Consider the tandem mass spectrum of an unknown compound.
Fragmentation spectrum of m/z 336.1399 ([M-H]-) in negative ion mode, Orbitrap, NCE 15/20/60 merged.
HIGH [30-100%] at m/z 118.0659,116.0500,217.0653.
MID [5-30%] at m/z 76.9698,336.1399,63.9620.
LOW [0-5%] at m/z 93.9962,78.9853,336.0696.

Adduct [M-H]- -> M = 336.1399 + 1.0073 = 337.1472 Da
Candidate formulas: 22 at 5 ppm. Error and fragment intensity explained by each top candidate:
C16H21ClFN5 +0.7 ppm, 86%
C11H18F3N7O2 -0.7 ppm, 86%
C24H19NO +1.5 ppm, 86%
C21H20FNO2 -1.9 ppm, 86%
C16H23N3O3S +3.5 ppm, 86%
Tied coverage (C16H23N3O3S / C24H19NO). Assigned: C16H23N3O3S | +3.5 ppm | RDBE 7
Peak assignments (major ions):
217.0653 C8H13N2O3S-, loss of C8H9N
118.0659 C8H8N-, loss of C8H14N2O3S
116.0500 C8H6N-, loss of C8H16N2O3S
76.9698 CHO2S-, loss of C15H21N3O
63.9620 O2S-, loss of C16H22N3O
Product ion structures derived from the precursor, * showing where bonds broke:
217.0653 *C(=O)N1CCCCC1CNS(C)(=O)=O
118.0659 *N1CCc2ccccc21
116.0500 *N1CCc2ccccc21
76.9698 *S(C)(=O)=O
Pretty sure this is CS(=O)(=O)NCC1CCCCN1C(=O)N1CCc2ccccc21 - formula checks out as C16H23N3O3S.
